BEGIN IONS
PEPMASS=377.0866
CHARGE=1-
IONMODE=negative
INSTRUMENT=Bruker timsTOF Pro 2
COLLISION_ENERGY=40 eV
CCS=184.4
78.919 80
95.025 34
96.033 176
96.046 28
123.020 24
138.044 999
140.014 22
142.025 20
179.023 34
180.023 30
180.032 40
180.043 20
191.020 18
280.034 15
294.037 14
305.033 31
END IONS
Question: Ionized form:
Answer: [M-H]-
Question: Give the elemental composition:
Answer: C18H23BrN2O2
Question: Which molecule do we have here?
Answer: N-[2-(3-bromophenyl)-4-methylpentan-2-yl]-2-(5-methyl-1,2-oxazol-3-yl)acetamide
Question: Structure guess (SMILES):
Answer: Cc1cc(CC(=O)NC(C)(CC(C)C)c2cccc(Br)c2)no1
